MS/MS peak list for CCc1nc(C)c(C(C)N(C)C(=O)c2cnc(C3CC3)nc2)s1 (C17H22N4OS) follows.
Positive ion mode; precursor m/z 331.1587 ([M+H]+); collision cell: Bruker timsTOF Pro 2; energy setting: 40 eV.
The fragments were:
30-100%: [147.056 [C8H7N2O+], 128.053 [C6H10NS+]]
5-30%: [274.101 [C14H16N3OS+], 207.059, 180.048 [C9H10NOS+], 178.098 [C9H12N3O+], 154.069 [C8H12NS+], 137.072, 119.061 [C7H7N2+], 113.030 [C5H7NS+]]
0-5%: [149.071 [C8H9N2O+], 130.050, 121.077 [C7H9N2+], 92.050, 73.011, 70.029]
Ion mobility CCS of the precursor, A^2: 188.0
